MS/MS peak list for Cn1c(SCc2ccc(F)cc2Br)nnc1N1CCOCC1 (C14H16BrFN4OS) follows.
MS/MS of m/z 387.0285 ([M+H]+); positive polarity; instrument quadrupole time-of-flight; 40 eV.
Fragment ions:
<mz_values>186.9562 108.0375 200.0748 143.0510</mz_values>
<intensity_values>1000 57 52 27</intensity_values>
CCS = 173.8
